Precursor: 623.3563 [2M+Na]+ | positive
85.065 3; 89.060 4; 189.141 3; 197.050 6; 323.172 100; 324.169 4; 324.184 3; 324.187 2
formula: C18H24N2O2
precursor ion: C36H48N4NaO4+
smiles: O=C(C1CCOCC1)N1CCN(CC2CC2)c2ccccc21
instrument: Bruker timsTOF Pro 2
collision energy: 60 eV
ccs: 253.9
